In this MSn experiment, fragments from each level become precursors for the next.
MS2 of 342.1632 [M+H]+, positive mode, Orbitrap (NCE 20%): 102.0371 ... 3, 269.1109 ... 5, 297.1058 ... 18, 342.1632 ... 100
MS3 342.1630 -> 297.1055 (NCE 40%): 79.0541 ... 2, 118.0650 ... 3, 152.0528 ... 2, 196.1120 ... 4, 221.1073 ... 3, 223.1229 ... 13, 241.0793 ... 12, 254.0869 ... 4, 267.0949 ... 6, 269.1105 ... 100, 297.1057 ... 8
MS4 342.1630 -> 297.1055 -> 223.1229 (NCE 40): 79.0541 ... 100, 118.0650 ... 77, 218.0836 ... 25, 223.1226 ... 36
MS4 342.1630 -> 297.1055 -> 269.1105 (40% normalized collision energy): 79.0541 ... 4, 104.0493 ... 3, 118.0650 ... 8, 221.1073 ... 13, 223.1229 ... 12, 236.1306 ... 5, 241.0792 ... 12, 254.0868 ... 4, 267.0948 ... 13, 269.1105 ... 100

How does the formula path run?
C19H24N3OS+ -(C2H7N)-> C17H17N2OS+ -(C2H2OS)-> C15H15N2+
C19H24N3OS+ -(C2H7N)-> C17H17N2OS+ -(CO)-> C16H17N2S+
Formula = C19H23N3OS
Smiles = Cc1cccc(-c2nc3c(c(SCC(=O)N(C)C)n2)CCCC3)c1
